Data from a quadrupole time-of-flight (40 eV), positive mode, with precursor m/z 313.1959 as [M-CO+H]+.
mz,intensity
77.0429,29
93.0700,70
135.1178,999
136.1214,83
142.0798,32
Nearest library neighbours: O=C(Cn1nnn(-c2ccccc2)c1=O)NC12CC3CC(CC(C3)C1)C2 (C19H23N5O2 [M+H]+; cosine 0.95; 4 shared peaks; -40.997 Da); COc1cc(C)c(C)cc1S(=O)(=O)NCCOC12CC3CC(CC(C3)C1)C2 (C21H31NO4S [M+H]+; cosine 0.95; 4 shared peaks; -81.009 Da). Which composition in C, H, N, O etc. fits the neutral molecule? C17H28N2O3S. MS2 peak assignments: 135.1178 C10H15+; 93.0700 C7H9+. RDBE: 5. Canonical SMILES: CS(=O)(=O)N1CCCN(C(=O)C23CC4CC(CC(C4)C2)C3)CC1.
